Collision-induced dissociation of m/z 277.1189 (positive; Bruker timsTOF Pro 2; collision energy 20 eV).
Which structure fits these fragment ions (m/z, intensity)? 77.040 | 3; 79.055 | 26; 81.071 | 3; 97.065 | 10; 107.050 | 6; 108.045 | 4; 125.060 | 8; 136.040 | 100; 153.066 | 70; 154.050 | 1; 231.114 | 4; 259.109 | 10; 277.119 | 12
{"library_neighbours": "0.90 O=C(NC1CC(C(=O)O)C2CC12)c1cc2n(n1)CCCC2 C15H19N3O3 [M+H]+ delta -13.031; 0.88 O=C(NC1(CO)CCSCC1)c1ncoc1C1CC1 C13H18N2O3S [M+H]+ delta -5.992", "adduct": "[M+H]+", "candidate_formulas": "C14H16N2O4 (+2.2 ppm), C15H12N6 (-2.6 ppm), C12H13FN6O (-6.7 ppm), C14H17ClN4 (-9.2 ppm), C11H20N2O4S (-10.0 ppm); 25 CHNOPSFCl formulas within 10 ppm", "formula": "C14H16N2O4", "rdbe": "8", "smiles": "O=C(NC1CC(C(=O)O)C2CC12)c1ncoc1C1CC1"}
